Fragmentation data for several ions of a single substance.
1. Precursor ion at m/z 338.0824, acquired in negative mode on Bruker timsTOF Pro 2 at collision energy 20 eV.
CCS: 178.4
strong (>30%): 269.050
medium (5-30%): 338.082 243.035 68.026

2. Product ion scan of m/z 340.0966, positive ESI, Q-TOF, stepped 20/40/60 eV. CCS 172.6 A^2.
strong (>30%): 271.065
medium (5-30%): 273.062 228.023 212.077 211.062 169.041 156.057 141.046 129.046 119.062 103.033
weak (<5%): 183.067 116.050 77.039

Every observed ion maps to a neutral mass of 339.0897 from 338.0824 as [M-H]-, 339.0893 from 340.0966 as [M+H]+.
formula: C15H13N7OS
fragments: from the [M+H]+ precursor, 211.062 C11H7N4O+, 183.067 C10H7N4+, 77.039 C6H5+
smiles: O=c1[nH]c(SCCn2cncn2)nc2c1cnn2-c1ccccc1
